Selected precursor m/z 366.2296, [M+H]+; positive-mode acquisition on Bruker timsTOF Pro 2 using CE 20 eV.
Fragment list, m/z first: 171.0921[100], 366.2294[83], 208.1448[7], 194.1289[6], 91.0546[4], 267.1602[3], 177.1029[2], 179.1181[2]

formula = C21H27N5O
smiles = CCn1ccnc1C1OCCCC1NCc1cnn(Cc2ccccc2)c1
